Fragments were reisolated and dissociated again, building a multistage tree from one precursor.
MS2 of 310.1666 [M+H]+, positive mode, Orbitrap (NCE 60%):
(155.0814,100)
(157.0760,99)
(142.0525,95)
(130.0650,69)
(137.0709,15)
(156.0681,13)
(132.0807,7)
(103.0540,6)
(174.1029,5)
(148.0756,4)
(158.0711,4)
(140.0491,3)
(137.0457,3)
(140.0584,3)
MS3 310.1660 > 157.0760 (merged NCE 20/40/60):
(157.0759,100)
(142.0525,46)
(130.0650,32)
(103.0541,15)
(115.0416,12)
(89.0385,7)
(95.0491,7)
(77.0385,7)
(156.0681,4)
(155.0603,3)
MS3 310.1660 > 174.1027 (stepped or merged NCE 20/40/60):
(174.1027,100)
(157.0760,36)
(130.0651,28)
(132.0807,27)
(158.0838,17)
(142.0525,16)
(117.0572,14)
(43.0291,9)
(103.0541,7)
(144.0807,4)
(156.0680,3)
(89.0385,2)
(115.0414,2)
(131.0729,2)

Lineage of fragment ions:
C17H20N5O+ -(C7H11N3O)-> C10H9N2+
C17H20N5O+ -(C7H8N2O)-> C10H12N3+
FORMULA	C17H19N5O
SMILES	Cc1[nH]c2ccccc2c1C=NNC(=O)c1cc(C(C)C)[nH]n1
